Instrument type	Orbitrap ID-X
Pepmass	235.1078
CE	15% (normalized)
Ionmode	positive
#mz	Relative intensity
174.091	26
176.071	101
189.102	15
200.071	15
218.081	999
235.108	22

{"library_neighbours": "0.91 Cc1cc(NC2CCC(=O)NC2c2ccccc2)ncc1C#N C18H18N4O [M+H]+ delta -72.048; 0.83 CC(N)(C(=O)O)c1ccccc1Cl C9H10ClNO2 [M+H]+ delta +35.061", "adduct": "[M+H]+", "neutral_mass": "234.1004", "candidate_formulas": "C12H14N2O3 (+0.3 ppm), C10H16F2N2S (+1.3 ppm), C9H15FN2O4 (-4.5 ppm), C6H15N6O2P (+4.8 ppm); 5 CHNOPSFCl formulas within 5 ppm", "formula": "C12H14N2O3", "fragments": "218.081 C12H12NO3+, 176.071 C10H10NO2+", "rdbe": "7", "class": "Indoles and derivatives", "np_class": "Amino acids and Peptides > Small peptides", "name": "5-Methoxy-dl-tryptophan", "smiles": "COc1ccc2[nH]cc(CC(N)C(=O)O)c2c1", "reported_from": "Solanum lycopersicum"}
